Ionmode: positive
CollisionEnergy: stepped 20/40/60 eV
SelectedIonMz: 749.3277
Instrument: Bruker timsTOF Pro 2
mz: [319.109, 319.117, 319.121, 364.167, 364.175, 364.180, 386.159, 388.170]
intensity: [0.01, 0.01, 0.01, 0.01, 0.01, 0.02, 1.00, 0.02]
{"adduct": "[2M+Na]+", "formula": "C20H21N5O2", "fragments": "386.159 C20H21N5NaO2+", "rdbe": "13", "smiles": "c1cc(C)c(NC(=O)c2ccc(-c3ncn(C)n3)cc2)cc1C(=O)NCC"}
